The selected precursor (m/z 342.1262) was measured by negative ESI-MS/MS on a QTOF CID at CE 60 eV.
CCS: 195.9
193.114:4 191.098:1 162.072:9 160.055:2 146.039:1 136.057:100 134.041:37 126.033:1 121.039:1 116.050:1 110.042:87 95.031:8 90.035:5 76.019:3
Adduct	[M-H]-
Candidate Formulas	C18H18FN3O3 (+0.7 ppm), C12H20F3N3O5 (-5.9 ppm), C11H23F2N5OS2 (+6.6 ppm), C18H18F5N (-7.2 ppm), C16H17F4N3O (+7.9 ppm); 59 CHNOPSFCl formulas within 10 ppm
Formula	C18H18FN3O3
Smiles	O=C(O)c1ccc(C(=O)N2CCC(Nc3ccc(F)cc3)CC2)nc1
